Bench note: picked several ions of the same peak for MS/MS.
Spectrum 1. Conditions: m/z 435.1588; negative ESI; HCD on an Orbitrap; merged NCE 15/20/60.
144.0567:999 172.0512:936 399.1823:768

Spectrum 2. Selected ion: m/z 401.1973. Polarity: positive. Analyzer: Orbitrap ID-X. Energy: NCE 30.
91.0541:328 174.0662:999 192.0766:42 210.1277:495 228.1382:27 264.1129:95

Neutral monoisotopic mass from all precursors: 400.1894 from 435.1588 as [M+Cl]-; 400.1900 from 401.1973 as [M+H]+.
Which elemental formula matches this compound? C24H24N4O2. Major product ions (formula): from the [M+H]+ precursor, 264.1129 C16H14N3O+; 210.1277 C15H16N+; 174.0662 C9H8N3O+; 91.0541 C7H7+. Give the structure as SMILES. N(Cc1ccccc1)(CC(O)c1ccccc1)C(=O)CCc1nc2ncccc2[nH]1.
